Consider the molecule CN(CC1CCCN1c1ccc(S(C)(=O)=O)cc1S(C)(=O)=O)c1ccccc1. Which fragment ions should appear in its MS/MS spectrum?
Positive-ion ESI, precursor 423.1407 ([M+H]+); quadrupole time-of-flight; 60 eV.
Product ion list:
strong (>30%): 208.043 [C10H10NO2S+] 262.021 [C9H12NO4S2+] 224.075 [C11H14NO2S+]
medium (5-30%): 288.037 [C11H14NO4S2+] 130.066 [C9H8N+] 158.097 [C11H12N+] 237.083 [C12H15NO2S+] 120.082 [C8H10N+] 183.035 [C8H9NO2S+] 145.090 [C10H11N+] 170.028 [C7H8NO2S+] 135.014 [C7H5NS+] 236.075 [C12H14NO2S+] 117.059 316.068 [C13H18NO4S2+] 157.089 [C11H11N+] 222.059 [C11H12NO2S+] 129.058 [C9H7N+]
